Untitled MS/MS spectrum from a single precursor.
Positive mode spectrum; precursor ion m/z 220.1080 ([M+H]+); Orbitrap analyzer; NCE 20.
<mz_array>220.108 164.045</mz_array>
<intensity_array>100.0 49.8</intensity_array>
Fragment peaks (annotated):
164.045 C7H6N3O2+
What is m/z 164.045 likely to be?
C7H6N3O2+
Characteristic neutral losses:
C4H8 (butene) to 164.045
Molecular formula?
C11H13N3O2
Rings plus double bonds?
7
Which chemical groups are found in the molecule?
carboxylic acid, pyridine, pyrazole
What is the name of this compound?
1-(2-methylpropyl)-1H-pyrazolo[3,4-b]pyridine-5-carboxylic acid
What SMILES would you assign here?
CC(C)Cn1ncc2cc(C(=O)O)cnc21
